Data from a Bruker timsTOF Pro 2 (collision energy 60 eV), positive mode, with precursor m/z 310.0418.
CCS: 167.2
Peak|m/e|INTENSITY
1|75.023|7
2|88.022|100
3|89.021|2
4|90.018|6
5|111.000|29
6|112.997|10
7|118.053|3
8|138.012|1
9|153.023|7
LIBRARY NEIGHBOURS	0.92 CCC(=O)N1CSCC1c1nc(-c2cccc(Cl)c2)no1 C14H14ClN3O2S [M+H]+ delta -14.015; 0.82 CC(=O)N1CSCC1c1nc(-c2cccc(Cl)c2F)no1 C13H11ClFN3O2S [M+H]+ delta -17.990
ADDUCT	[M+H]+
FORMULA	C13H12ClN3O2S
FRAGMENTS	153.023 C7H6ClN2+; 111.000 C4H3N2S+; 88.022 C3H6NS+
SMILES	c1ccc(Cl)cc1-c1noc(C2CSCN2C(C)=O)n1
